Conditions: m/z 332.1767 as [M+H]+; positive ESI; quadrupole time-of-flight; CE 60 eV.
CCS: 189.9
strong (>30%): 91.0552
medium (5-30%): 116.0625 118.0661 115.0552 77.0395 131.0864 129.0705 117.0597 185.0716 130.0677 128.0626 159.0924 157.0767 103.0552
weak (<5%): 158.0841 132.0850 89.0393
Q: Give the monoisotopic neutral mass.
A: 331.1685
Q: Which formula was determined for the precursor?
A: C21H22N3O+
Q: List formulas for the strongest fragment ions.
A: 131.0864 C10H11+; 129.0705 C10H9+; 118.0661 C8H8N+; 117.0597 C8H7N+; 116.0625 C9H8+; 115.0552 C9H7+; 91.0552 C7H7+; 77.0395 C6H5+
Q: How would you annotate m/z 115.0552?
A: C9H7+
Q: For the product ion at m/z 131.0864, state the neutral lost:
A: C11H11N3O
Q: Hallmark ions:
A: 91.0552 = benzyl/tropylium, 77.0395 = phenyl
Q: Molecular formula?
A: C21H21N3O
Q: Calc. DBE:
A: 13
Q: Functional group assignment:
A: amide, benzene ring, pyrazole
Q: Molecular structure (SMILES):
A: Cc1c(C(=O)NC(c2ccccc2)C2CC2)cnn1-c1ccccc1
